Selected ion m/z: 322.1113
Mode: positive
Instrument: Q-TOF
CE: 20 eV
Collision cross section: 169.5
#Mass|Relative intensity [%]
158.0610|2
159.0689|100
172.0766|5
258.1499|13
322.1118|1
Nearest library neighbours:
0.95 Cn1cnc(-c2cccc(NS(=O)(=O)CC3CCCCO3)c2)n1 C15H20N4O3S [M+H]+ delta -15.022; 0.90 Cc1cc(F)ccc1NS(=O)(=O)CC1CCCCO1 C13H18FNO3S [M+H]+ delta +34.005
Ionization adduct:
[M+H]+
Formula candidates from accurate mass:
C16H19NO4S (+1.7 ppm), C14H21F2NOS2 (+2.4 ppm), C9H19F3N3O4P (-7.8 ppm); 51 CHNOPSFCl formulas within 10 ppm
MolecularFormula:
C16H19NO4S
How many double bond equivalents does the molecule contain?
8
Name:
N-(8-hydroxynaphthalen-1-yl)-1-(oxan-2-yl)methanesulfonamide
Propose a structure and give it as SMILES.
O=S(=O)(CC1CCCCO1)Nc1cccc2cccc(O)c12
